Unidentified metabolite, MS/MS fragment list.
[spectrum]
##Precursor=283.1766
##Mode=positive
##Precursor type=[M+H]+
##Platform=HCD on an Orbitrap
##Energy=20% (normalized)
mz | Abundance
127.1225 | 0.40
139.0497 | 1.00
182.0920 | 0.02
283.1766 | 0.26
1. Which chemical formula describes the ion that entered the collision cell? C13H23N4O3+
2. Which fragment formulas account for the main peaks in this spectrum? 139.0497 C6H7N2O2+, 127.1225 C7H15N2+
3. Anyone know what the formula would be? C13H22N4O3
4. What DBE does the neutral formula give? 5
5. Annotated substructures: amide; alcohol; methoxy; tertiary amine; piperazine; pyrazole
6. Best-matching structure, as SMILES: COc1nn(C)cc1C(=O)N1CCN(CC(C)O)CC1
